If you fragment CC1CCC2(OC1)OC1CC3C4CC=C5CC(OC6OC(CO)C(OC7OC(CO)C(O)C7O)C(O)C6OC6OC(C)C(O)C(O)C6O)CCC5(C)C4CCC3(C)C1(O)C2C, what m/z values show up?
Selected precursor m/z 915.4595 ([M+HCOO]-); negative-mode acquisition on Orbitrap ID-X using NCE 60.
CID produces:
131.034 10 C5H7O4-
119.035 8 C4H7O4-
115.039 11 C5H7O3-
113.024 31 C5H5O3-
101.024 40 C4H5O3-
89.024 43 C3H5O3-
85.029 31 C4H5O2-
83.013 9 C4H3O2-
73.029 17 C3H5O2-
71.013 74 C3H3O2-
59.013 100 C2H3O2-
